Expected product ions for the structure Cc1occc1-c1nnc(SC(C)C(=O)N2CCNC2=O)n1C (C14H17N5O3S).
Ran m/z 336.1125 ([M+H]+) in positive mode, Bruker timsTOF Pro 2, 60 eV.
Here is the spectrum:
(87.056,100%) | (96.046,5%) | (98.061,3%) | (99.056,35%) | (108.045,21%) | (109.030,13%) | (109.077,2%) | (122.061,5%) | (141.067,5%) | (164.082,3%) | (196.055,12%)
